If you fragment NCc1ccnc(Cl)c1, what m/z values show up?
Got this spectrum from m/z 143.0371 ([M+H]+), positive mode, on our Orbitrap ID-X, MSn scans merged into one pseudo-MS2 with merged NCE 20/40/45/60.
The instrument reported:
143.037 100 C6H8ClN2+
114.011 96 C5H5ClN+
126.011 27 C6H5ClN+
78.034 26 C5H4N+
51.023 24
107.060 15 C6H7N2+
80.049 10 C5H6N+
99.000 9
72.984 7
90.034 7 C6H4N+
108.068 4 C6H8N2+
91.042 3 C6H5N+
64.018 3
79.042 3 C5H5N+
63.023 3 C5H3+
